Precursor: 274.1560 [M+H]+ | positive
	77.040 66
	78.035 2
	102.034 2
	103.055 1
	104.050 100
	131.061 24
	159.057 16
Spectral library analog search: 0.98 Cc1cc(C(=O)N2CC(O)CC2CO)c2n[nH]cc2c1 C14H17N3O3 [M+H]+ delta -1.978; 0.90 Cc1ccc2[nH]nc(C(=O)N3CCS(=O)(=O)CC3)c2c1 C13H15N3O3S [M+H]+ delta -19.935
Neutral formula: C15H19N3O2
Candidate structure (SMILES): Cc1cc(C(=O)N2CCC(CO)CC2)c2n[nH]cc2c1
Name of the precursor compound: [1-(5-methyl-2H-indazole-7-carbonyl)piperidin-4-yl]methanol
Which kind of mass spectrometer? Bruker timsTOF Pro 2
Which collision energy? 60 eV
CCS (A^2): 164.3
